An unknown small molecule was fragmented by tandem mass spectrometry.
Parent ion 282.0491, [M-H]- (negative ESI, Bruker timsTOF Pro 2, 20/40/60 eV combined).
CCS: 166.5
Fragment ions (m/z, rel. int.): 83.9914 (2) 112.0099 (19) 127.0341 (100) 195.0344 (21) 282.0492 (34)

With [M-H]- as the ion type, we get M = 282.0491 + 1.0073 = 283.0564.
Of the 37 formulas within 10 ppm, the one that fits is C10H13N5OS2 (+0.8 ppm, RDBE 7).
Diagnostic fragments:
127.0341 C5H7N2S-, loss of C5H5N3OS
112.0099 C4H4N2S-, loss of C6H8N3OS
Structure: CCc1nnc(NC(=O)N(C)Cc2cscn2)s1 (C10H13N5OS2).
